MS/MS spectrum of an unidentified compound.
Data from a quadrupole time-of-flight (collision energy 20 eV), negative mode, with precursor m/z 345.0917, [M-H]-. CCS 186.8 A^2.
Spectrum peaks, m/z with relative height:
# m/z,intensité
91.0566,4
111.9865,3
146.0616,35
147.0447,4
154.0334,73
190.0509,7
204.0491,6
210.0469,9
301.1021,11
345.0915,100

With [M-H]- as the ion type, we get M = 345.0917 + 1.0073 = 346.0990.
Candidates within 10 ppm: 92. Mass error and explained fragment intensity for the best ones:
C17H18N2O4S +0.7 ppm, 100%
C10H18N8O2S2 -1.3 ppm, 100%
C16H16FN4O2P -1.5 ppm, 100%
C14H16F2N2O6 +3.9 ppm, 100%
C10H18N8O2S2 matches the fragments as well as C17H18N2O4S; still, the formula is C17H18N2O4S (+0.7 ppm, RDBE 10).
Working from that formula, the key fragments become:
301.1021 C16H17N2O2S-, loss of carbon dioxide (CO2)
210.0469 C9H10N2O2S-, loss of C8H7O2
190.0509 C10H8NO3-, loss of C7H9NOS
154.0334 C7H8NOS-, loss of C10H9NO3
146.0616 C9H8NO-, loss of C8H9NO3S
Give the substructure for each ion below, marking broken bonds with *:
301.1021 *C(Cc1ccccc1)NC(=O)c1cnc(C2CCCO2)s1
210.0469 *C(*)NC(=O)c1cnc(C2CCCO2)s1
190.0509 *C(=O)NC(Cc1ccccc1)C(=O)O
154.0334 *c1cnc(C2CCCO2)s1
Everything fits (2R)-2-{[2-(oxolan-2-yl)-1,3-thiazol-5-yl]formamido}-3-phenylpropanoic acid, C17H18N2O4S, SMILES c1cccc(CC(NC(=O)c2cnc(C3CCCO3)s2)C(=O)O)c1.
Isomers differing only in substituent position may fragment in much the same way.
